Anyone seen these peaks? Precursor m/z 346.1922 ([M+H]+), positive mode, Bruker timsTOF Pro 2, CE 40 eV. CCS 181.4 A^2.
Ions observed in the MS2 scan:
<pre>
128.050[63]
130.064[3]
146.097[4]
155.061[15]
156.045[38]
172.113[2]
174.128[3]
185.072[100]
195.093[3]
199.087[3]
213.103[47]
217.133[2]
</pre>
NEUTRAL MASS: 345.1841
FRAGMENTS: 213.103 C13H13N2O+; 185.072 C11H9N2O+; 156.045 C10H6NO+; 155.061 C10H7N2+; 128.050 C9H6N+
FORMULA: C22H23N3O
SMILES: O=C(NCCCN1CCc2ccccc2C1)c1nccc2ccccc12
